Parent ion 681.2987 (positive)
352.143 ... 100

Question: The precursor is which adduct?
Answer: [2M+Na]+
Question: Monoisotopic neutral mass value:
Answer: 329.1540
Question: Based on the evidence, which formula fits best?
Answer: C18H20FN3O2
Question: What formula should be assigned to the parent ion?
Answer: C36H40F2N6NaO4+
Question: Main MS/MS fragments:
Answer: 352.143 C18H20FN3NaO2+
Question: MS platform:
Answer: Bruker timsTOF Pro 2
Question: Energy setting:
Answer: 20 eV
Question: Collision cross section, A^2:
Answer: 276.5
